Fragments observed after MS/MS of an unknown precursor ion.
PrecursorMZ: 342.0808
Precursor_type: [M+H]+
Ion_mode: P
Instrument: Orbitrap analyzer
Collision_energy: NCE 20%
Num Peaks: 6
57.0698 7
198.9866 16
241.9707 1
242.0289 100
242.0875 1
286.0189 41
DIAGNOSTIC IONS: 57.0698 = butyl cation
FORMULA: C14H20BrN3O2
GROUPS: aniline nitrogen; carbamate; pyridine; piperazine; aryl bromide
SMILES: CC(C)(C)OC(=O)N1CCN(c2ccc(Br)cn2)CC1
